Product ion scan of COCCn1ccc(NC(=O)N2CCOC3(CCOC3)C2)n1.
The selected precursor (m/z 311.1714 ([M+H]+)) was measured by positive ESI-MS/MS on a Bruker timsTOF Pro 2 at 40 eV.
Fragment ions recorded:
High, > 30 % at m/z 74.0607; 136.0510; 168.0771.
Mid, 5–30 % at m/z 83.0498; 110.0354; 114.0918; 144.1022.
Low, ≤ 5 % at m/z 108.0562.
